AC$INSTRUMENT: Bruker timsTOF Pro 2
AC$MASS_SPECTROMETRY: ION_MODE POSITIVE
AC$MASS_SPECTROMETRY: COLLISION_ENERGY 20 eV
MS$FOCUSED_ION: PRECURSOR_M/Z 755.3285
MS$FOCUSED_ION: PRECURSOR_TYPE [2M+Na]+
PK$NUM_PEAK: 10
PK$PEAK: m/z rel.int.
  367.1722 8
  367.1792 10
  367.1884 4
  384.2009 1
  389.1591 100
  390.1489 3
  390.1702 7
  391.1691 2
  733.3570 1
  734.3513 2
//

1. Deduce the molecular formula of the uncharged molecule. C20H22N4O3
2. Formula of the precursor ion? C40H44N8NaO6+
3. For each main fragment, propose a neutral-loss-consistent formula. 389.1591 C20H22N4NaO3+
